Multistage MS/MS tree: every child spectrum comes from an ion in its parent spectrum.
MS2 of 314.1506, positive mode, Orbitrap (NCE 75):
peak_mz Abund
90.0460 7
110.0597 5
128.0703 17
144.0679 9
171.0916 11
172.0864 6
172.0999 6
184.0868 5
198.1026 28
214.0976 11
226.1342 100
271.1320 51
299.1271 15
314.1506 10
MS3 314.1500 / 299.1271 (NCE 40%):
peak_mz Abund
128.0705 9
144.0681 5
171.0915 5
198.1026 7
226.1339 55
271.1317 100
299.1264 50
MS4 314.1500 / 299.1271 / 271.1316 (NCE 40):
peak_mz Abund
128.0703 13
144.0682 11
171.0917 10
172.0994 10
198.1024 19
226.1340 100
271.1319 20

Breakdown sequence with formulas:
C17H20N3O3+, minus CH3 gives C16H17N3O3+, minus CO gives C15H17N3O2+
What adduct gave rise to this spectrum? [M+H]+. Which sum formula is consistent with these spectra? C17H19N3O3. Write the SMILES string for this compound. COc1ccc(-c2cc(N3CCCC(C(=O)O)C3)ncn2)cc1.
